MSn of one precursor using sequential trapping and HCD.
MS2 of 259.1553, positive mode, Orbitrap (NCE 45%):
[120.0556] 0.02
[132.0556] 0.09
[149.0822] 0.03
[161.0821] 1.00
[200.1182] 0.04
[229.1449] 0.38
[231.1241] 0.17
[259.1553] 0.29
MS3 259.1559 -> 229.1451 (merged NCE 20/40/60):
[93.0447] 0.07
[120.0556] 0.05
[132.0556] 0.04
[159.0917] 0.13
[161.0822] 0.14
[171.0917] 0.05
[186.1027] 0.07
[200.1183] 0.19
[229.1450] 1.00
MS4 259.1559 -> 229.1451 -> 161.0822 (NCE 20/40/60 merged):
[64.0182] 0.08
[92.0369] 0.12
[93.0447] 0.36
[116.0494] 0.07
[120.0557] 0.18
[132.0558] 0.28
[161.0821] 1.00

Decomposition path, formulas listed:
C14H19N4O+ -(CH2O)-> C13H17N4+ -(C5H8)-> C8H9N4+
Precursor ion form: [M+H]+. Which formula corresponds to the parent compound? C14H18N4O. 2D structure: O1CCC12CCN(c1nc(C)nc3[nH]ccc13)CC2.
